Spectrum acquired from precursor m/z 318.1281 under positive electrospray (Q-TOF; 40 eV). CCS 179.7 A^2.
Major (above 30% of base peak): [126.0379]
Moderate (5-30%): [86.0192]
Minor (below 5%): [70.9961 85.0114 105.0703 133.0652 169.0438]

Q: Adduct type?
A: [M+H]+
Q: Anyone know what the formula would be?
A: C16H19N3O2S
Q: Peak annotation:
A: 126.0379 C6H8NS+
Q: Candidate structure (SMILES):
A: Cc1nc(CNC(=O)NC2COc3ccccc3C2)sc1C
